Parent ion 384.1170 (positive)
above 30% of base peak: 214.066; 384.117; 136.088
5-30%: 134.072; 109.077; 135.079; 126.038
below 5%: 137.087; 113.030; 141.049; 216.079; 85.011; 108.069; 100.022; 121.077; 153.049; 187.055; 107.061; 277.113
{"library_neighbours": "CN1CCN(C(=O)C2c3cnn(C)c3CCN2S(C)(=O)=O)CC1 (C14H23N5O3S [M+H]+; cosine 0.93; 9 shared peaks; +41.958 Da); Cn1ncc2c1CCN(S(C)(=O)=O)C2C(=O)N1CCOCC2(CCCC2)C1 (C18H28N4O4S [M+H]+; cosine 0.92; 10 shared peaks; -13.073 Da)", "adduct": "[M+H]+", "neutral_mass": "383.1086", "formula": "C15H21N5O3S2", "precursor_ion": "C15H22N5O3S2+", "rdbe": "8", "smiles": "Cc1ncc(CCNC(=O)C2c3cnn(C)c3CCN2S(C)(=O)=O)s1", "instrument": "Bruker timsTOF Pro 2", "collision_energy": "20/40/60 eV combined", "ccs": "179.1"}
